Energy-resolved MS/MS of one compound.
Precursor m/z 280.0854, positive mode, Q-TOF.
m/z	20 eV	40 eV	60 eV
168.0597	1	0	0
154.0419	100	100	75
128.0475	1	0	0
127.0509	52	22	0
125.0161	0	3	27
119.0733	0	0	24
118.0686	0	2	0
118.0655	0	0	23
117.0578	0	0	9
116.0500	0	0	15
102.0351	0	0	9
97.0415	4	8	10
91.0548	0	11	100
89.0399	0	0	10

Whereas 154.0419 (C8H9ClN+) is the most intense fragment under gentle conditions, 91.0548 (C7H7+) prevails under harsh ones.
1. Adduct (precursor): [M+H-H2O]+
2. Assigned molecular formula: C13H16ClN3O3
3. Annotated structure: COCCc1noc(CNc2cc(CO)ccc2Cl)n1
